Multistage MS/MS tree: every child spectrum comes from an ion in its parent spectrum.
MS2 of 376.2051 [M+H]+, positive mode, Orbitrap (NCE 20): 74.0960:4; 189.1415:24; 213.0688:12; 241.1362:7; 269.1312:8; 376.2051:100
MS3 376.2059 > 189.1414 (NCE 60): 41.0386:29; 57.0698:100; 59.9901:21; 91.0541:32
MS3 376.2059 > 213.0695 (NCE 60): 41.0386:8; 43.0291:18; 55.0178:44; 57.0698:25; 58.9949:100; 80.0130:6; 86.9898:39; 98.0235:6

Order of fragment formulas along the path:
C20H30N3O2S+ -(C11H9NO2)-> C9H21N2S+
C20H30N3O2S+ -(C11H17N)-> C9H13N2O2S+
Question: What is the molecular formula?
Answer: C20H29N3O2S
Question: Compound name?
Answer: 2-[3-butyl-2-(butylimino)-4-oxo-1,3-thiazolidin-5-yl]-N-(3-methylphenyl)acetamide
Question: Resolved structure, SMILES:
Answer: CCCCN=C1SC(CC(=O)Nc2cccc(C)c2)C(=O)N1CCCC
